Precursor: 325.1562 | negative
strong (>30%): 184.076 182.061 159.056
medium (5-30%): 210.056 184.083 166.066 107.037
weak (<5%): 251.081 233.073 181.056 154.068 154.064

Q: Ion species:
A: [M-H]-
Q: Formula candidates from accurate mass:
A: C19H22N2O3 (+1.3 ppm), C14H23ClN6O (+4.0 ppm), C19H25ClF2 (+6.7 ppm); 39 CHNOPSFCl formulas within 10 ppm
Q: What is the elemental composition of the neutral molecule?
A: C19H22N2O3
Q: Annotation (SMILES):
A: COc1ccccc1Nc1ccccc1C(=O)NC1CC(CO)C1
Q: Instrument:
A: Bruker timsTOF Pro 2
Q: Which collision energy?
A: 60 eV
Q: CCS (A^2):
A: 180.8
